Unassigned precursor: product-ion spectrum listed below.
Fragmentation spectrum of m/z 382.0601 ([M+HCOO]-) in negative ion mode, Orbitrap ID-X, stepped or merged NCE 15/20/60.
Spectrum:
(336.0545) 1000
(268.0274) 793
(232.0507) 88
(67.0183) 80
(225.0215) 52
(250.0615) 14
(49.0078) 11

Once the [M+HCOO]- adduct is accounted for, M = 382.0601 - 44.9982 = 337.0619 Da.
45 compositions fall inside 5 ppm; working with C18H12ClN3O2 (+0.3 ppm; RDBE 14).
Peak-by-peak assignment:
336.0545 C18H11ClN3O2-, loss of formic acid from the adduct (CH2O2)
268.0274 C14H7ClN3O-, loss of C5H6O3
232.0507 C14H6N3O-, loss of C5H7ClO3
225.0215 C13H6ClN2-, loss of C6H7NO4
67.0183 C4H3O-, loss of C15H10ClN3O3
Compound: N-[3-(1H-benzimidazol-2-yl)-4-chlorophenyl]-2-furamide. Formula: C18H12ClN3O2. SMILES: c1cccc2nc(-c3cc(NC(=O)c4ccco4)ccc3Cl)[nH]c12.
